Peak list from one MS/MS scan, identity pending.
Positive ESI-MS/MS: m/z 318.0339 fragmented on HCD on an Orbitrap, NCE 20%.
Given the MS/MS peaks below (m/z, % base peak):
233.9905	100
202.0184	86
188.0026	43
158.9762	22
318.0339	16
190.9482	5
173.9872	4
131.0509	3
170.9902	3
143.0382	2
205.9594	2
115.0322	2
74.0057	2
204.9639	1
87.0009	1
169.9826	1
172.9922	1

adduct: [M+H]+
formula: C11H13Cl2N5S
smiles: Cn1nnnc1SCCNCc1c(Cl)cccc1Cl
name: N-(2,6-dichlorobenzyl)-2-[(1-methyl-1H-tetrazol-5-yl)sulfanyl]ethanamine
